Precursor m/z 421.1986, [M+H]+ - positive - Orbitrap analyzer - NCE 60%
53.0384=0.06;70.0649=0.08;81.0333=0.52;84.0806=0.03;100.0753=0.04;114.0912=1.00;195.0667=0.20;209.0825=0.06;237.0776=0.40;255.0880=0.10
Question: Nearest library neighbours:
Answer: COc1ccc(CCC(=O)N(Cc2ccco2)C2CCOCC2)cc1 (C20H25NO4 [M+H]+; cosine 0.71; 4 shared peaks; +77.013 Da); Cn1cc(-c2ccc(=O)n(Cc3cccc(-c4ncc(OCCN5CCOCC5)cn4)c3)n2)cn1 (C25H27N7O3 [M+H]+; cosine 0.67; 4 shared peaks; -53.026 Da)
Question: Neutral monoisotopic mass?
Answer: 420.1910
Question: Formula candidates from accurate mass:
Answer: C20H33ClO7 (-0.4 ppm), C22H24N6O3 (+0.8 ppm), C15H30ClN8O2P (-1.1 ppm), C14H25F5N6O3 (+1.2 ppm), C13H29N10O2PS (-4.8 ppm); 71 CHNOPSFCl formulas within 5 ppm
Question: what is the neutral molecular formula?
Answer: C22H24N6O3
Question: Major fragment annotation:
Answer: 237.0776 C13H9N4O+, 114.0912 C6H12NO+, 81.0333 C5H5O+
Question: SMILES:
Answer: Nc1c(C(=O)NCc2ccco2)c2nc3ccccc3nc2n1CCN1CCOCC1
